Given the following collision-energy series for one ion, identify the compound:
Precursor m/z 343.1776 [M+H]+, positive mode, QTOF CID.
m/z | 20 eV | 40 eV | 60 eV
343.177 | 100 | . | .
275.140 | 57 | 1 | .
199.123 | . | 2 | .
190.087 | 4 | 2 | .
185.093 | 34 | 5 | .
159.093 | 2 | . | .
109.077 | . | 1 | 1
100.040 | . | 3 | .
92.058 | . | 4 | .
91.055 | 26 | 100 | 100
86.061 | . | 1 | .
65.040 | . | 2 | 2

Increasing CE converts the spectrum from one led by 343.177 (C18H23N4O3+) to one led by 91.055 (C7H7+).
FRAGMENTS	275.140 C15H19N2O3+, 185.093 C8H13N2O3+, 91.055 C7H7+
FORMULA	C18H22N4O3
NAME	4-benzyl-5-oxo-N-[3-(1H-pyrazol-1-yl)propyl]morpholine-3-carboxamide
SMILES	O=C(NCCCn1cccn1)C1COCC(=O)N1Cc1ccccc1
